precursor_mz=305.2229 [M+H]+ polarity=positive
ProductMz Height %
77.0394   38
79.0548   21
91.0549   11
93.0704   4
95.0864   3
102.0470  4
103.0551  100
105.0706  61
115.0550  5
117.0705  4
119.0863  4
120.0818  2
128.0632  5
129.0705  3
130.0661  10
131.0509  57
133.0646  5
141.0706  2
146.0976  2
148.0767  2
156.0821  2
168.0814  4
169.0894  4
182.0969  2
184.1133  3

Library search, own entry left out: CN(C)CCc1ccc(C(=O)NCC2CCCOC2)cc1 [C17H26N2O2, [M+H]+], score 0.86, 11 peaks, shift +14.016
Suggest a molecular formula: C18H28N2O2
Q: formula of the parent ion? C18H29N2O2+
Do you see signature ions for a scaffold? 91.0549 = benzyl/tropylium, 77.0394 = phenyl
How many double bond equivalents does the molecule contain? 6
Structure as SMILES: CN(C)CCc1ccc(C(=O)NC2CCOC(C)(C)C2)cc1
MS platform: Bruker timsTOF Pro 2
Collision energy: 60 eV
Collision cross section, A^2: 191.7
